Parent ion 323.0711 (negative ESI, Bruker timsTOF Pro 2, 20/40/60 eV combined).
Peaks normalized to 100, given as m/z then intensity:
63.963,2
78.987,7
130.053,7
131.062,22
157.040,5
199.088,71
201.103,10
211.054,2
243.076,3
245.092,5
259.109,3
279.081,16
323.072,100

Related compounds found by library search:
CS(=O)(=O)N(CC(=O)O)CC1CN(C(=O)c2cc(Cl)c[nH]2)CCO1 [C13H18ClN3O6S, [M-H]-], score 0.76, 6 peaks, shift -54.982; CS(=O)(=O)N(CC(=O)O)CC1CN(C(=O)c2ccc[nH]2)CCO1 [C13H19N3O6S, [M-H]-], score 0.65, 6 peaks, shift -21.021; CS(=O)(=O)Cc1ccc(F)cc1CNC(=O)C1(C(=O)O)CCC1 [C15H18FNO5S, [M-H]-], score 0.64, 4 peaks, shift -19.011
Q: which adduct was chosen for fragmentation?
[M-H]-
Which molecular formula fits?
C14H16N2O5S
Which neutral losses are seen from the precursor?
CO2 (carbon dioxide) to 279.081
Putative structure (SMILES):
CS(=O)(=O)N1CCc2c(NC(=O)C3CC3C(=O)O)cccc21
